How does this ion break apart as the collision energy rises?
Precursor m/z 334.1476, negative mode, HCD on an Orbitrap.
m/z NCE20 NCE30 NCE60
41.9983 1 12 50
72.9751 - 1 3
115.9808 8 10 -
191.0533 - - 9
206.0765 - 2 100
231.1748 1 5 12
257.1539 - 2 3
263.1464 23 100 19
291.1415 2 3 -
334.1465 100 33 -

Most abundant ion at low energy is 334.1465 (C18H24NO3S-); at high energy it is 206.0765 (C12H14OS-).
{"adduct": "[M-H]-", "formula": "C18H25NO3S", "smiles": "CC(C)(C)c1cc(CC2SC(=O)NC2=O)cc(C(C)(C)C)c1O"}
